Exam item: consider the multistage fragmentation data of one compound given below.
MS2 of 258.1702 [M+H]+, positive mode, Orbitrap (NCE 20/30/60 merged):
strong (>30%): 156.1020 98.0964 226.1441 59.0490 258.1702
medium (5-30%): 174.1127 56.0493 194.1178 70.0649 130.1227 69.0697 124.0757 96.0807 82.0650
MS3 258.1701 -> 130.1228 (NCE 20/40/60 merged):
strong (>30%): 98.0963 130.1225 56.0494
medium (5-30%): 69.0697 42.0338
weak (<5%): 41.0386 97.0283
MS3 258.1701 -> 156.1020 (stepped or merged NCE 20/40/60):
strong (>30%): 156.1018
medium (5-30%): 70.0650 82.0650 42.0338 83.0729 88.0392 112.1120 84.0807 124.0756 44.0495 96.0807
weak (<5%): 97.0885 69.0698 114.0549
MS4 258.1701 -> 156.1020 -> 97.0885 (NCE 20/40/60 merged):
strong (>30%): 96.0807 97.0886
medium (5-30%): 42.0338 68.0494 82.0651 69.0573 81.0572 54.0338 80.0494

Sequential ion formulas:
C13H24NO4+ -(C6H8O3)-> C7H16NO+
C13H24NO4+ -(C5H10O2)-> C8H14NO2+ -(C2H3O2)-> C6H11N+
{"formula": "C13H23NO4", "smiles": "C1(C)CCN(C(=O)C(CC)C(=O)OC)CC1OC"}
